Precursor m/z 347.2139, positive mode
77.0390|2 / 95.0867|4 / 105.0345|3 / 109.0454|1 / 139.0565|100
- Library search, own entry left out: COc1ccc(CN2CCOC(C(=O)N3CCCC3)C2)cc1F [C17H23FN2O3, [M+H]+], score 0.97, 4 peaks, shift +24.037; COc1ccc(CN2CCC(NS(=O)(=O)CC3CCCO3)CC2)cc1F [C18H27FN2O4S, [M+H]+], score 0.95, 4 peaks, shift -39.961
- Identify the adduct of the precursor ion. [M+H]+
- Empirical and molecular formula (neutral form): C20H27FN2O2
- Interpreted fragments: 139.0565 C8H8FO+, 95.0867 C7H11+
- Annotated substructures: amide, methoxy, tertiary amine, benzene ring, piperazine, aryl fluoride
- Putative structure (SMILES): COc1ccc(CN2CCN(C(=O)C3CC4CCC3C4)CC2)cc1F
- Instrument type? Bruker timsTOF Pro 2
- Which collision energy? 40 eV
- CCS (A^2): 193.4
